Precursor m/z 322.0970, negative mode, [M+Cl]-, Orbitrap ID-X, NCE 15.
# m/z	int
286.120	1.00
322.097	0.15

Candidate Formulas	C10H20F3N3OS (-1.1 ppm), C15H17N3O3 (+2.1 ppm), C13H19F2N3S (+2.9 ppm), C12H21ClF3NO (+4.3 ppm), C14H22ClNO3 (-4.3 ppm); 13 CHNOPSFCl formulas within 5 ppm
Formula	C15H17N3O3
Smiles	CC(C)NC(=O)CNC(=O)c1ccnc(-c2ccco2)c1
